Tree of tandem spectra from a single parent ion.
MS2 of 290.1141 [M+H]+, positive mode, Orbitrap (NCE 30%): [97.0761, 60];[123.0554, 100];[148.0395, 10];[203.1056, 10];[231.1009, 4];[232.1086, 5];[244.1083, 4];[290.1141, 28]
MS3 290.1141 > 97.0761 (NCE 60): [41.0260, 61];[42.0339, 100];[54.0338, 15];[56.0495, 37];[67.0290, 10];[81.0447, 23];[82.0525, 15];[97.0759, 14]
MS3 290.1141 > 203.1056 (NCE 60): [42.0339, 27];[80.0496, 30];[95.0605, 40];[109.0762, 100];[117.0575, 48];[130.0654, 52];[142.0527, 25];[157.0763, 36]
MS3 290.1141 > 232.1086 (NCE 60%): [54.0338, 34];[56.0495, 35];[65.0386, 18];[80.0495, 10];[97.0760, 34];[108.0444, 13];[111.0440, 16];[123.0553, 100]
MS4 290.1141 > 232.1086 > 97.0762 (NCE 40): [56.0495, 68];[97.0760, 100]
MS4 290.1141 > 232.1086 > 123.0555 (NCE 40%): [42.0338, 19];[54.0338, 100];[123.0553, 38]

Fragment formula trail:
C14H16N3O4+ -(C9H7NO4)-> C5H9N2+
C14H16N3O4+ -(C2H2O2)-> C12H14N3O2+ -(C7H5NO2)-> C5H9N2+
C14H16N3O4+ -(C2H2O2)-> C12H14N3O2+ -(C6H7NO)-> C6H7N2O+
FORMULA: C14H15N3O4
SMILES: Cc1cc(C(=O)Nc2cccc(OCC(=O)O)c2)n(C)n1
